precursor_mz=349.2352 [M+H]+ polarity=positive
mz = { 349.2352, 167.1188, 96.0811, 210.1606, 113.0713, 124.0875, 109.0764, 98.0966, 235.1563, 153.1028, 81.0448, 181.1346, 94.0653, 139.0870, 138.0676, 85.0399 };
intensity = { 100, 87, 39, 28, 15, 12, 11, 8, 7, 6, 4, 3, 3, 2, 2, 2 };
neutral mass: 348.2274
formula: C17H28N6O2
fragments: 210.1606 C11H20N3O+, 167.1188 C9H15N2O+, 96.0811 C6H10N+
smiles: O=C1N(CC)CCN1C1CCN(CC(=O)Nc2cc(C)nn2C)CC1
instrument: Bruker timsTOF Pro 2
collision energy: stepped 20/40/60 eV
ccs: 189.0
